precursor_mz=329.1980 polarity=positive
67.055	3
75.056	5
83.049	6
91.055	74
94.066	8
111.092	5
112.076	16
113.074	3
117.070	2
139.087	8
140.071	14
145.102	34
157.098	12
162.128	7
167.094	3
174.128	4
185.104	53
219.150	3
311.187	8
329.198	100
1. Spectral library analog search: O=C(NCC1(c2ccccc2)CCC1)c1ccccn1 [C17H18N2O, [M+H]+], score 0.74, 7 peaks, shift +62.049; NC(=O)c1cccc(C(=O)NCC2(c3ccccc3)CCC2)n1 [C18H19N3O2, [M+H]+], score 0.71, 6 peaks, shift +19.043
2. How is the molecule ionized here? [M+H]+
3. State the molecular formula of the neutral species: C18H24N4O2
4. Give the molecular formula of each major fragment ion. 185.104 C7H13N4O2+, 145.102 C11H13+, 91.055 C7H7+
5. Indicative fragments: 91.055 = benzyl/tropylium
6. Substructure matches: amide, alcohol, benzene ring
7. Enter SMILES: CC(O)Cc1cn(CC(=O)NC(Cc2ccccc2)C2CC2)nn1
8. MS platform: Bruker timsTOF Pro 2
9. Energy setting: 20 eV
10. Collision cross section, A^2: 183.8
